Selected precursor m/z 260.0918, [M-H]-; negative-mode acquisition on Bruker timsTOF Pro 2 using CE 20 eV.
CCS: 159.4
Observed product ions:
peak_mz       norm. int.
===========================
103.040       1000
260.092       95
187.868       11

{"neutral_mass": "261.1001", "formula": "C14H15NO4", "smiles": "CCC(O)C(=O)OCc1cc2ccccc2[nH]c1=O"}
